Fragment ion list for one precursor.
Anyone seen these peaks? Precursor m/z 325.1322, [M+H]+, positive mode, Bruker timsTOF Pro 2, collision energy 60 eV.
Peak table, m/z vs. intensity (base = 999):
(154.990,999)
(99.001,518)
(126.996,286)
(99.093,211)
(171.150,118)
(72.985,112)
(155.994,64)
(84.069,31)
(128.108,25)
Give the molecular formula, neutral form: C16H21ClN2O3
Enter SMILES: O=C(c1ccc(Cl)cc1O)N1CCN(CC2CCOC2)CC1
